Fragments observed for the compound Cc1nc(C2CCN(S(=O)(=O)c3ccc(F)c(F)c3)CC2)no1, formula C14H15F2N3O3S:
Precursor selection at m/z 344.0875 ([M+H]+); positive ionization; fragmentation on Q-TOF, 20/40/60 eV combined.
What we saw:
strong (>30%): 344.088 [C14H16F2N3O3S+] 302.077 [C12H14F2N3O2S+] 125.095
medium (5-30%): 167.106 138.071 124.087 [C6H10N3+] 113.020 [C6H3F2+] 109.076 [C6H9N2+] 108.069 [C6H8N2+] 107.061 [C6H7N2+] 97.076 [C5H9N2+] 80.049 [C5H6N+]
Collision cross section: 169.3
